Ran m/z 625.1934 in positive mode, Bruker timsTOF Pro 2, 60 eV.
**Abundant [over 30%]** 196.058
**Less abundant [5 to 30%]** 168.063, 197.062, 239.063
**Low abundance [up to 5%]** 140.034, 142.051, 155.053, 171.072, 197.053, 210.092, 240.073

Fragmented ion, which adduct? [2M+H]+. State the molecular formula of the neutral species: C14H14F2N2O4. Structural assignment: CC(C(=O)O)C(=O)NC1CC(=O)N(c2c(F)cccc2F)C1.
